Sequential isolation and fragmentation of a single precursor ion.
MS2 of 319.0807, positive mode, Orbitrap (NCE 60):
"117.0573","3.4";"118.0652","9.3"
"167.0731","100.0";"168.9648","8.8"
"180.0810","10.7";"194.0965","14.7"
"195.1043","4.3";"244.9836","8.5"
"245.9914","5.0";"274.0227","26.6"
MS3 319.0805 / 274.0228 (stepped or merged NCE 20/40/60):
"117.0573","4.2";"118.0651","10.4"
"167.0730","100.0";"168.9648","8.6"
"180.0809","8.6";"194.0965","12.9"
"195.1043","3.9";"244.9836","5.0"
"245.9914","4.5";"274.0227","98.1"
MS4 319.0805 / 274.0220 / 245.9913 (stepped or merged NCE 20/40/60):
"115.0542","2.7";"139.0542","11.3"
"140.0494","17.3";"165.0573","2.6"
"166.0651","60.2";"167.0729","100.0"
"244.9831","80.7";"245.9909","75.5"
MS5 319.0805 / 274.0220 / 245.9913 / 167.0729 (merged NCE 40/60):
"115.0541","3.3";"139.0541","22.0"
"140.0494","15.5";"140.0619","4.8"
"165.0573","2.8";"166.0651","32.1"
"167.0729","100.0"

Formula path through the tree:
C16H20BrN2+, minus C2H7N gives C14H13BrN+, minus C2H4 gives C12H9BrN+, minus Br gives C12H9N+
1. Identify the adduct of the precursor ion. [M+H]+
2. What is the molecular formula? C16H19BrN2
3. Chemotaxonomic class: Pyridines and derivatives / Pheniramines
4. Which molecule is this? Brompheniramine
5. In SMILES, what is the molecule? CN(C)CCC(c1ccc(Br)cc1)c1ccccn1
